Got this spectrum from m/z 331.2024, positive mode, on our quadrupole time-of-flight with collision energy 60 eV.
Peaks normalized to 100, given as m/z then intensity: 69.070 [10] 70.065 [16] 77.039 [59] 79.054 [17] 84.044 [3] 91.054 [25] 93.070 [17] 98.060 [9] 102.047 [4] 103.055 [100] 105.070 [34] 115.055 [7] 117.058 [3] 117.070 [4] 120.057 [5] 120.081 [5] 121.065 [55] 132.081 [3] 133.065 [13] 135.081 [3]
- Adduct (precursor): [M+H]+
- What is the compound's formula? C19H26N2O3
- Structure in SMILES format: CC1CC(C(=O)NCCc2ccc(OCC(=O)NC3CC3)cc2)C1
